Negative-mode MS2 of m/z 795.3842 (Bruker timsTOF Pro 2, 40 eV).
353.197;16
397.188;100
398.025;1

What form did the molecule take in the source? [2M-H]-. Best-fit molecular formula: C21H26N4O4.
